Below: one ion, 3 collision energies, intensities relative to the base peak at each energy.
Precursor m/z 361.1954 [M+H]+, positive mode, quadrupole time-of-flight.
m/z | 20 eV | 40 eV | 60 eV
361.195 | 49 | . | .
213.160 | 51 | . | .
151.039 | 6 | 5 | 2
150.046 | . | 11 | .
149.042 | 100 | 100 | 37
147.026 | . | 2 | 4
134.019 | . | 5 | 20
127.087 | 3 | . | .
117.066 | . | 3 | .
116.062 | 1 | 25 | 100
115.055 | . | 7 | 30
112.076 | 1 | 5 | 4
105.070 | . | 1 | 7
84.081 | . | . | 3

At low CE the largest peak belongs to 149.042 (C9H9S+); by high CE, 116.062 (C9H8+) is largest.
{"fragments": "213.160 C11H21N2O2+, 149.042 C9H9S+, 134.019 C8H6S+, 116.062 C9H8+, 115.055 C9H7+", "formula": "C20H28N2O2S", "smiles": "CC(C)(C)C(=O)N1CCC(C(=O)NC2CCSc3ccccc32)CC1"}
